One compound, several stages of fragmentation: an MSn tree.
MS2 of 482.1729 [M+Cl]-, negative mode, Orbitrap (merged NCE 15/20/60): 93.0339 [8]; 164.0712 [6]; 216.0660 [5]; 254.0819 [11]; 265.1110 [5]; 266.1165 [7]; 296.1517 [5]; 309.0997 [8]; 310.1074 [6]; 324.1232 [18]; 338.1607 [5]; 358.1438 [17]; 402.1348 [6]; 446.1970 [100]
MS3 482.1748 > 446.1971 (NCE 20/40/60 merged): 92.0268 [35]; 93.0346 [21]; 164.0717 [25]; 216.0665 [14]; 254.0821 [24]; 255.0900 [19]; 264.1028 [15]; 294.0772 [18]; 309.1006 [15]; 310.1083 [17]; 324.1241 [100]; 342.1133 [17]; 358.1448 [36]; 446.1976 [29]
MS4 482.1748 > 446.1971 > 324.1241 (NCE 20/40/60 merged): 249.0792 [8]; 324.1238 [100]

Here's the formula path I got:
C27H29ClNO5- -(ClH)-> C27H28NO5- -(C8H10O)-> C19H18NO4-
formula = C27H29NO5
name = methyl 4-(4-ethoxyphenyl)-7-(4-methoxyphenyl)-2-methyl-5-oxo-1,4,5,6,7,8-hexahydroquinoline-3-carboxylate
smiles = C(C)Oc1ccc(C2C(C(=O)OC)=C(C)NC3=C2C(=O)CC(c2ccc(OC)cc2)C3)cc1
